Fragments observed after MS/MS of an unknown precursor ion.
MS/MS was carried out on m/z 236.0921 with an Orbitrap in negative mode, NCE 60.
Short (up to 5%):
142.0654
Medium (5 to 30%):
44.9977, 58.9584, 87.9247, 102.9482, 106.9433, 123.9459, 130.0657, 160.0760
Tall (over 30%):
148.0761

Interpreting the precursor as [M-H]- gives M = 236.0921 + 1.0073, i.e. 237.0994 Da.
Accurate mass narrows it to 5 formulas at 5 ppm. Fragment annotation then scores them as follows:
C7H16ClN5O2 +0.5 ppm, 10%
C6H16N5O3P +1.3 ppm, 68%
C12H15NO4 -3.1 ppm, 69%
Parsimony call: C12H15NO4 (-3.1 ppm, RDBE 6) beats C6H16N5O3P, which covers the fragments equally but needs more heteroatom kinds.
Major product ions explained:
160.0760 C10H10NO-, loss of C2H4O3
148.0761 C9H10NO-, loss of C3H4O3
142.0654 C10H8N-, loss of C2H6O4
130.0657 C9H8N-, loss of C3H6O4
44.9977 CHO2-, loss of C11H13NO2
Output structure COC1(c2ccc(C(=O)O)cn2)CCOCC1, formula C12H15NO4.
